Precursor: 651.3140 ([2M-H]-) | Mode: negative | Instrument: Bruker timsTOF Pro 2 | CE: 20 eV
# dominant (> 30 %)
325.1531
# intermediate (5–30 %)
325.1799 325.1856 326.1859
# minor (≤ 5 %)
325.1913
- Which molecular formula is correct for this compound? C15H18N8O
